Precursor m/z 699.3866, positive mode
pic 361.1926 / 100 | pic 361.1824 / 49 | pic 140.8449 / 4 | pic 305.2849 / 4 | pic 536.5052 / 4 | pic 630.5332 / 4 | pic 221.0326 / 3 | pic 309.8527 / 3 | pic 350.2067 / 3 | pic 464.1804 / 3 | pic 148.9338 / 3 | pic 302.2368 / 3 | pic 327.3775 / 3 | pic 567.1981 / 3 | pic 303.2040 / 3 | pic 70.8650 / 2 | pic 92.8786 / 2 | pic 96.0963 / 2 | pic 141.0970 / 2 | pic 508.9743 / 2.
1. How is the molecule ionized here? [2M+Na]+
2. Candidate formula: C21H26N2O2
3. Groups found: amide; benzene ring; pyridine; pyrrolidine
4. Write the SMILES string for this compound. CC1C(c2ccccc2)CCN1C(=O)c1ccc(OCC(C)C)nc1
5. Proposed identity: 5-(2-methyl-3-phenylpyrrolidine-1-carbonyl)-2-(2-methylpropoxy)pyridine
6. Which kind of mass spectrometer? Bruker timsTOF Pro 2
7. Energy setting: 60 eV
8. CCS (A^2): 289.1
